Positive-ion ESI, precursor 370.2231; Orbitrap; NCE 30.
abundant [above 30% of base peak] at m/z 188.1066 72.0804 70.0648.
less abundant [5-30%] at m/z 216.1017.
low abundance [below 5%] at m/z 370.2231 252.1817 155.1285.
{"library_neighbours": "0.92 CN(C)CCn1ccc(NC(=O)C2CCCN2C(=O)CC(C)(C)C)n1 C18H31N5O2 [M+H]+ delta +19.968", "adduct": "[M+H]+", "neutral_mass": "369.2165", "formula": "C20H27N5O2", "smiles": "CN(C)CCn1ccc(NC(=O)C2CCCN2C(=O)Cc2ccccc2)n1"}
